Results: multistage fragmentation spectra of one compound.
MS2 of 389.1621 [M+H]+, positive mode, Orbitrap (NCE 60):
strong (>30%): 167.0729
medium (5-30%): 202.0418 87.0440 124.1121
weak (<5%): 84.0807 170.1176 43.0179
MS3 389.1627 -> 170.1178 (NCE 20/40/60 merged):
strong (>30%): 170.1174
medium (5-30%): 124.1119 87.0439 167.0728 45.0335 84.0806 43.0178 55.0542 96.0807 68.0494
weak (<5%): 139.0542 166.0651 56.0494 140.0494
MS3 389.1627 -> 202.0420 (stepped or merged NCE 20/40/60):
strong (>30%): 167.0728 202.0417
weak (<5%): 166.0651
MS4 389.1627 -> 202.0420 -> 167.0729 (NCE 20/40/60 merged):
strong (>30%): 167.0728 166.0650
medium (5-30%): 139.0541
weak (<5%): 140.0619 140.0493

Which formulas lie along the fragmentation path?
C21H26ClN2O3+ -(C12H10ClNO)-> C9H16NO2+
C21H26ClN2O3+ -(C9H17NO3)-> C12H9ClN+ -(Cl)-> C12H9N+
{"formula": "C21H25ClN2O3", "smiles": "C1CN(CCCC(=O)O)CCC1OC(c1ccc(Cl)cc1)c1ccccn1", "name": "Bepotastine"}
